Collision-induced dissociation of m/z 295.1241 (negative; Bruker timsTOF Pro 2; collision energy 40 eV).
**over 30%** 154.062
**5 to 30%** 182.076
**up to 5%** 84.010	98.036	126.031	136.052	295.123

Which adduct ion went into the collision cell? [M-H]-
Formulas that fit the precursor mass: C10H21FN4O3S (-1.6 ppm), C13H20N4O2S (+2.3 ppm), C14H21N2O3P (+8.1 ppm); 28 CHNOPSFCl formulas within 10 ppm
Which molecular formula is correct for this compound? C13H20N4O2S
What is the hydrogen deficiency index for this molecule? 6
functional_groups: alcohol, urea, pyrrolidine
Which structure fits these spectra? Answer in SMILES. C1(c2nnc(NC(=O)N3CCC(O)C3)s2)CCCCC1
